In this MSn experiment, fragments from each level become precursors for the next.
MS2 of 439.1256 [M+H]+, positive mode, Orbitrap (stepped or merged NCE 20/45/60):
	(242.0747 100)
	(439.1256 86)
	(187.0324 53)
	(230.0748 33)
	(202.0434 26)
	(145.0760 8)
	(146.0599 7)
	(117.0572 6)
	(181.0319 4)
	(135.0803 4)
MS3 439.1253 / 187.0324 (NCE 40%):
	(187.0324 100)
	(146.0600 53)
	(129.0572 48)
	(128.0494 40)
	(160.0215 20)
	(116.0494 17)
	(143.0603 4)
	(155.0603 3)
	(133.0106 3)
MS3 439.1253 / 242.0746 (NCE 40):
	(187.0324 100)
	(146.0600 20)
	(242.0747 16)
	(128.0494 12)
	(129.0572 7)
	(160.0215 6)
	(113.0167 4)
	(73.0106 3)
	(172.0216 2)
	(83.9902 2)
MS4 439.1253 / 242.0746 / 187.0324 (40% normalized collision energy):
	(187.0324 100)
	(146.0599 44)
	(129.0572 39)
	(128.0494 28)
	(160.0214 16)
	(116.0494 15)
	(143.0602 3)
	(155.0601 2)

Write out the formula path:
C22H23N4O2S2+, minus C9H11NO2S gives C13H12N3S+, minus C3H5N gives C10H7N2S+
- Which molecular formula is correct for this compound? C22H22N4O2S2
- SMILES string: CCc1nn2c(CNS(=O)(=O)c3ccc4c(c3)CCC4)c(-c3ccccc3)nc2s1
- Name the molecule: N-({2-ETHYL-6-PHENYLIMIDAZO[2,1-B][1,3,4]THIADIAZOL-5-YL}METHYL)-2,3-DIHYDRO-1H-INDENE-5-SULFONAMIDE
